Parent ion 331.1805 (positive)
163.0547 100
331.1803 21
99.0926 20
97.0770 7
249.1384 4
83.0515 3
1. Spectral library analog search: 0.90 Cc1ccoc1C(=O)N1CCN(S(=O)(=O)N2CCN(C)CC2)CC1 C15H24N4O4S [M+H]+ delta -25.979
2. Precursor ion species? [M+H]+
3. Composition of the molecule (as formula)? C14H26N4O3S
4. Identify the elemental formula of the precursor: C14H27N4O3S+
5. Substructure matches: amide, tertiary amine, sulfonamide, piperazine
6. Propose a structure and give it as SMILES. CC1CC1C(=O)N1CCN(S(=O)(=O)N2CCN(C)CC2)CC1
7. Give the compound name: 1-(2-methylcyclopropanecarbonyl)-4-[(4-methylpiperazin-1-yl)sulfonyl]piperazine
8. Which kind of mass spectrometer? Bruker timsTOF Pro 2
9. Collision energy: stepped 20/40/60 eV
10. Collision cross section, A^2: 169.9
